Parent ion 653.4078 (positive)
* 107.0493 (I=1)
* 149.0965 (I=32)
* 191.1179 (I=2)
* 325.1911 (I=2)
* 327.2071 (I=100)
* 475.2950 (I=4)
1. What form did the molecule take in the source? [2M+H]+
2. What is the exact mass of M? 326.1994
3. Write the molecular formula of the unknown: C20H26N2O2
4. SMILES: CCCOc1ccc(CNc2cc(C(=O)NCC)ccc2C)cc1
5. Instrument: Bruker timsTOF Pro 2
6. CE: 20 eV
7. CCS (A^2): 262.5
